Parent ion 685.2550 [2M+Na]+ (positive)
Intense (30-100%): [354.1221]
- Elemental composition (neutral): C20H17N3O2
- What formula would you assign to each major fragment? 354.1221 C20H17N3NaO2+
- Instrument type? Bruker timsTOF Pro 2
- Collision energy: 20/40/60 eV combined
- Collision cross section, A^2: 248.1
